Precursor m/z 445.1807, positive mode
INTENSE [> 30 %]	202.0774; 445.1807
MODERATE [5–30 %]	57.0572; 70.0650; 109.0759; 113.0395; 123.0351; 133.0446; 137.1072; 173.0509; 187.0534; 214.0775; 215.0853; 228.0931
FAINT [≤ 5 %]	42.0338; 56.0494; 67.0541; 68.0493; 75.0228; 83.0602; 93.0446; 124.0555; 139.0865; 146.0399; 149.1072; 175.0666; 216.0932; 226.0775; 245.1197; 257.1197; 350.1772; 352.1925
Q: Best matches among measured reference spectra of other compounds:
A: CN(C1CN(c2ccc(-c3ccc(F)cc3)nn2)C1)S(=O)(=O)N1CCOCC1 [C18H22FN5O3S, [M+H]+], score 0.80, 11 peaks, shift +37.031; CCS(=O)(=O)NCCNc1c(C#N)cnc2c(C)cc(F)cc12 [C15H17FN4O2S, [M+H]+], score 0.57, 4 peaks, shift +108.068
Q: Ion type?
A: [M+H]+
Q: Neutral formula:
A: C21H25FN6O2S
Q: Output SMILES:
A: CCn1nc(C)c(S(=O)(=O)N(C)C2CN(c3ccc(-c4ccc(F)cc4)nn3)C2)c1C
Q: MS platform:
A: Orbitrap ID-X, MSn scans merged into one pseudo-MS2
Q: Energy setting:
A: stepped or merged NCE 20/40/45/60
